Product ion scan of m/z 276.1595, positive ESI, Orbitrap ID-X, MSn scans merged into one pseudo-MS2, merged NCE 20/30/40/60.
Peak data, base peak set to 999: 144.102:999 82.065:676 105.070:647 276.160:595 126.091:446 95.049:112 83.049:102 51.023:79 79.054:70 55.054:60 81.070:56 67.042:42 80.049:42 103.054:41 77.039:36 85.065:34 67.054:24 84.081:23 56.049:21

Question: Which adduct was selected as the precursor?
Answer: [M+H]+
Question: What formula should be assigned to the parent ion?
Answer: C16H22NO3+
Question: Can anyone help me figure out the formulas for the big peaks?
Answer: 144.102 C7H14NO2+, 105.070 C8H9+, 82.065 C5H8N+
Question: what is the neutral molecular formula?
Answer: C16H21NO3
Question: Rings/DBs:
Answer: 7
Question: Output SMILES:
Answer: c1(C)ccccc1CC(=O)N1CCC(CC(=O)O)CC1
